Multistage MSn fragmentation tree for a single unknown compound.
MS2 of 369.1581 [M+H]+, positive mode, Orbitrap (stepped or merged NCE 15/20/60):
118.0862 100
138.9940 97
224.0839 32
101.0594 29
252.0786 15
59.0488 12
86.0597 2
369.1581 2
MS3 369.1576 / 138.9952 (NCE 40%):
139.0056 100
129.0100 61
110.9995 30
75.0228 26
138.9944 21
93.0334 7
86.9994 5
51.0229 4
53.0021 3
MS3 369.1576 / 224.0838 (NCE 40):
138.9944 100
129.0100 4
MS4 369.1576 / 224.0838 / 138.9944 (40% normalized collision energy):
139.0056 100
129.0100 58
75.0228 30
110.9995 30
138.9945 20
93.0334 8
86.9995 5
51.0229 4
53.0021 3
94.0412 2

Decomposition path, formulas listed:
C18H26ClN2O4+, minus C11H22N2O3 gives C7H4ClO+
C18H26ClN2O4+, minus C6H11NO3 gives C12H15ClNO+, minus C5H11N gives C7H4ClO+
- Which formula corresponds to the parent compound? C18H25ClN2O4
- Candidate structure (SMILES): COC(=O)CCCNC(=O)C(CC(C)C)NC(=O)c1ccc(Cl)cc1
